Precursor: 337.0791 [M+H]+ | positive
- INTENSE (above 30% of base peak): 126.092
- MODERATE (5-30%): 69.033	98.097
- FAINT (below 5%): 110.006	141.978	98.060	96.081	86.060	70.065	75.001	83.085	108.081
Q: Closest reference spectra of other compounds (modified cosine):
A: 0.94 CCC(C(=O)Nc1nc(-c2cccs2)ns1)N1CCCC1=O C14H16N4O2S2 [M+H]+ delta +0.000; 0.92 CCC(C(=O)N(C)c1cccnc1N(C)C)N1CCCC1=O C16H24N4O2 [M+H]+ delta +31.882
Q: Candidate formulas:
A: C14H13F5N2S (-0.4 ppm), C14H16N4O2S2 (+1.1 ppm), C18H18ClFOS (-9.7 ppm); 111 CHNOPSFCl formulas within 10 ppm
Q: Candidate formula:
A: C14H16N4O2S2
Q: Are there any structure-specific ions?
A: 70.065 = pyrrolinium (proline/pyrrolidine immonium)
Q: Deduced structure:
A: CCC(C(=O)Nc1nc(-c2ccsc2)ns1)N1CCCC1=O
Q: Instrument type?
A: Bruker timsTOF Pro 2
Q: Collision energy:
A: 60 eV
Q: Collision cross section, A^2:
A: 177.9
